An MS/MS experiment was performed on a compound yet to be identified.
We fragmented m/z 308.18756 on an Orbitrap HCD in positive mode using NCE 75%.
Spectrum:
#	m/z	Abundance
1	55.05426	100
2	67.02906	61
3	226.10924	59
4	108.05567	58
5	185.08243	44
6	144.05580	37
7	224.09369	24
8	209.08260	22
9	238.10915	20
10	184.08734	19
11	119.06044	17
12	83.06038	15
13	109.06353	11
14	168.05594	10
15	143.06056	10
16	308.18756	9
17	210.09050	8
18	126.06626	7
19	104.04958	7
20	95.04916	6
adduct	[M+H]+
formula	C18H21N5
smiles	Cc1cc(N2CCCCC2C)n2nc(-c3ccccc3)nc2n1
name	2-METHYL-1-{5-METHYL-2-PHENYL-[1,2,4]TRIAZOLO[1,5-A]PYRIMIDIN-7-YL}PIPERIDINE
